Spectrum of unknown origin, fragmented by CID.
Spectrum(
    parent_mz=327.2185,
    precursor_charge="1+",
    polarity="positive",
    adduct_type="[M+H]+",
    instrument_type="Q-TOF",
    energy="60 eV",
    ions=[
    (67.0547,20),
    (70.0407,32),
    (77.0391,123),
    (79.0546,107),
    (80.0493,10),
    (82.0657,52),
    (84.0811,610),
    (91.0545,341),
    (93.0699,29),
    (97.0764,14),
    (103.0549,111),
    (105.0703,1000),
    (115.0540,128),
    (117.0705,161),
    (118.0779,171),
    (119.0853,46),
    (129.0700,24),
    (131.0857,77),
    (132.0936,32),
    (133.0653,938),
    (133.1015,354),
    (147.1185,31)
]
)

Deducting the [M+H]+ adduct from the precursor gives 327.2185 - 1.0073 = 326.2112 Da.
Exam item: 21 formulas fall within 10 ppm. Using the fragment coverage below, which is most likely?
C19H26N4O +1.7 ppm, 99%
C16H27FN4O2 -1.8 ppm, 97%
C17H31N2O2P -3.3 ppm, 96%
C16H30N4OS -8.6 ppm, 96%
Equal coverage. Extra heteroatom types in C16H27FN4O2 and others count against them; C19H26N4O stands (+1.7 ppm, RDBE 9).
Proposed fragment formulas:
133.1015 C10H13+, loss of C9H14N4O
133.0653 C9H9O+, loss of C10H18N4
118.0779 C9H10+, loss of C10H17N4O
117.0705 C9H9+, loss of C10H18N4O
105.0703 C8H9+, loss of C11H18N4O
91.0545 C7H7+, loss of C12H20N4O; benzyl/tropylium
84.0811 C5H10N+, loss of C14H17N3O; tetrahydropyridinium (piperidine type)
Fragment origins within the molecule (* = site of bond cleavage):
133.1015 *Cc1ccc(C(C)C)cc1
133.0653 *C(=O)CCc1ccc(*)cc1
118.0779 *c1ccc(C(C)C)cc1
117.0705 *c1ccc(C(C)C)cc1
Identified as CC(C)c1ccc(CCC(=O)N2CCC(n3ccnn3)CC2)cc1 (molecular formula C19H26N4O).
